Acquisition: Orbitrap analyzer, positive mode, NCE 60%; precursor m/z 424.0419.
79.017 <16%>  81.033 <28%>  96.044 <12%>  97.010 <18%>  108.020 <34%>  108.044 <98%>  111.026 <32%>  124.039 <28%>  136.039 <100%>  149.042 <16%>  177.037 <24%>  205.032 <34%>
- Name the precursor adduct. [M+H]+
- Elemental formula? C19H18ClNO4S2
- Annotate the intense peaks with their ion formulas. 205.032 C11H9O2S+, 136.039 C7H6NO2+, 108.044 C6H6NO+
- SMILES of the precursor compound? O=C(NCCc1cccs1)c1ccc(CS(=O)(=O)Cc2ccccc2Cl)o1
